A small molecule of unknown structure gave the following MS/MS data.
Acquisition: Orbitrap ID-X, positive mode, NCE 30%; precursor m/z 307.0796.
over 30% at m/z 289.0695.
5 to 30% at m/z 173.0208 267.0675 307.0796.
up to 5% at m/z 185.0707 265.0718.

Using [M+H]+, the arithmetic 307.0796 - 1.0073 gives 306.0723 Da for M.
Elemental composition C14H9F3N4O (-1.7 ppm, RDBE 11), picked from 34 formulas within 5 ppm.
Fragment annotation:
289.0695 C14H8F3N4+, loss of water (H2O)
267.0675 C14H8FN4O+, loss of F2H2
173.0208 C8H4F3O+, loss of C6H6N4
Pretty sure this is N-{[1,2,4]TRIAZOLO[1,5-A]PYRIDIN-8-YL}-2-(TRIFLUOROMETHYL)BENZAMIDE, C14H9F3N4O, SMILES O=C(Nc1cccn2ncnc12)c1ccccc1C(F)(F)F.
